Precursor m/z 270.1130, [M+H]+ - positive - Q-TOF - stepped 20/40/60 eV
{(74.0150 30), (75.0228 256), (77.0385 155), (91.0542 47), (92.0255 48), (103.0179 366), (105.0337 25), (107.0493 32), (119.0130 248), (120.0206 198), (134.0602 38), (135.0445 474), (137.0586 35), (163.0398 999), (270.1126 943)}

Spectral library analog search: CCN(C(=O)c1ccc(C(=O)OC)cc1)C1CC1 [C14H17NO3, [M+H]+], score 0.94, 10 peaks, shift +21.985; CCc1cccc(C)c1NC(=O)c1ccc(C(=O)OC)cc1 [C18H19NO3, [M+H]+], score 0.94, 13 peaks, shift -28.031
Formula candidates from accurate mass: C16H15NO3 (+2.0 ppm), C11H16ClN5O (+5.1 ppm), C10H17F2NO5 (-6.5 ppm); 21 CHNOPSFCl formulas within 10 ppm
Neutral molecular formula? C16H15NO3
Precursor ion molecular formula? C16H16NO3+
Which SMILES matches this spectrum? COC(=O)c1ccc(C(=O)Nc2ccccc2C)cc1
